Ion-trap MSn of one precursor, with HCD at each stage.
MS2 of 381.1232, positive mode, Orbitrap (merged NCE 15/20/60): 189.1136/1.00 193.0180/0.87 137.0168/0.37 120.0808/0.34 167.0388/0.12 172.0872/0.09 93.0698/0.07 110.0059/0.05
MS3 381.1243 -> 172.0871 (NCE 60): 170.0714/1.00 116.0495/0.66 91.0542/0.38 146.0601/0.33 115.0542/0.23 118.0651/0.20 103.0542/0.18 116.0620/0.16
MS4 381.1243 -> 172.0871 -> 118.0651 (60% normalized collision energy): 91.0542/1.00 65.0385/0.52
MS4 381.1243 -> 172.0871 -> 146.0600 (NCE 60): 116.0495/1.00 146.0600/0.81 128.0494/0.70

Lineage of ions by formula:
C17H17N8OS+ -(C7H7N5OS)-> C10H10N3+ -(C2H2N2)-> C8H8N+
What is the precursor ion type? [M+H]+
Neutral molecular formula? C17H16N8OS
Structure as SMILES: O=C(NCc1ccccc1Cn1cncn1)Nc1cn[nH]c1-c1nccs1
